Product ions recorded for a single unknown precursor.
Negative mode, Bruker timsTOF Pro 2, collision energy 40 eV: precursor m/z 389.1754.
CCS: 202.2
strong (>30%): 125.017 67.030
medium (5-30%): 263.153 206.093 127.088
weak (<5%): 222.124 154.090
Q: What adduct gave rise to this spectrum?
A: [M-H]-
Q: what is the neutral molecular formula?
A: C20H27ClN4O2
Q: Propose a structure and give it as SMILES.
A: CCN(CC(=O)NC1CC(Cn2cccn2)CC1O)Cc1ccc(Cl)cc1
